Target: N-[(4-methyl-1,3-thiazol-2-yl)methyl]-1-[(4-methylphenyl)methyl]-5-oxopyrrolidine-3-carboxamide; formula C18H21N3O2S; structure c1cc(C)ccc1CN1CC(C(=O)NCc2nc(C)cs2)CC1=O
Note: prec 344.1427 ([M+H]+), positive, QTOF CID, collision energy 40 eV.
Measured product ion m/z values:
<pre>
[77.038:5]
[79.054:5]
[103.054:4]
[105.070:100]
[112.022:6]
</pre>
